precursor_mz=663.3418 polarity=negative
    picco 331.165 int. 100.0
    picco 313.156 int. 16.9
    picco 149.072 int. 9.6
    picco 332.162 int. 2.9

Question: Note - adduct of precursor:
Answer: [2M-H]-
Question: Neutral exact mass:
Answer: 332.1736
Question: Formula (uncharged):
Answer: C18H24N2O4
Question: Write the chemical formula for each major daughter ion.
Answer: 331.165 C18H23N2O4-, 313.156 C18H21N2O3-, 149.072 C8H9N2O-
Question: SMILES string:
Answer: C1CCCC(CC(=O)O)(CC(=O)Nc2ccccc2C(=O)NC)C1
Question: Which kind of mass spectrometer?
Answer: Bruker timsTOF Pro 2
Question: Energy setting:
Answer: 40 eV
Question: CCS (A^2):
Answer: 254.7
